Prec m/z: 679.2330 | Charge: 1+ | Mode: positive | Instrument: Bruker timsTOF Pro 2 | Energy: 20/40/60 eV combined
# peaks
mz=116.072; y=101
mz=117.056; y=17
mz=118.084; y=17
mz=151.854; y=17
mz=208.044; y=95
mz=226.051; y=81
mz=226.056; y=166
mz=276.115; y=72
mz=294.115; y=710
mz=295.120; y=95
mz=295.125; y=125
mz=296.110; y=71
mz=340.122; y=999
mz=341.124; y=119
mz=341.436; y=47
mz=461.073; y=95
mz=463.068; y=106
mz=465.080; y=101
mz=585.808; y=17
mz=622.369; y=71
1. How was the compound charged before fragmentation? [2M+H]+
2. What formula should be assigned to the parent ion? C32H43N2O10S2+
3. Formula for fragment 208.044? C10H10NO2S+
4. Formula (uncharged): C16H21NO5S
5. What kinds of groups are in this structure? carboxylic acid; amide; sulfone; benzene ring
6. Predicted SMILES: C(C(=O)Nc1cccc(C(C)C(=O)O)c1)S(=O)(=O)C1CCCC1
7. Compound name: 2-{3-[2-(cyclopentanesulfonyl)acetamido]phenyl}propanoic acid
